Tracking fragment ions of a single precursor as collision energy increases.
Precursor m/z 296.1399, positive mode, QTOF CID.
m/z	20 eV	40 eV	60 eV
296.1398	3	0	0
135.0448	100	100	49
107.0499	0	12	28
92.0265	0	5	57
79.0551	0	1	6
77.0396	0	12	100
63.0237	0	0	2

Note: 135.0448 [C8H7O2+] is the top peak at low CE, replaced by 77.0396 [C6H5+] once the energy is high.
Which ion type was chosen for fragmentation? [M+H]+
Neutral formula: C17H17N3O2
Compound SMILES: COc1ccc(C(=O)N(CCC#N)Cc2ccccn2)cc1
